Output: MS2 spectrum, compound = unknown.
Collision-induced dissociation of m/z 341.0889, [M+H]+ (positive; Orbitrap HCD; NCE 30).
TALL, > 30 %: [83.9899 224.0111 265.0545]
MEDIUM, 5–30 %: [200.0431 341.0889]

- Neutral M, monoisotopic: 340.0816
- What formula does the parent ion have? C17H17N4S2+
- Assign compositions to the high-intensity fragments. 265.0545 C14H9N4S+
- Peak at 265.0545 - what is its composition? C14H9N4S+
- Which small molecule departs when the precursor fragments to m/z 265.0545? C3H8S
- Give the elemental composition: C17H16N4S2
- Ring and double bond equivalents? 12
- List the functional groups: thioether; benzene ring
- Proposed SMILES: CCCSCc1nnc2sc(-c3ccc4ccccc4c3)nn12
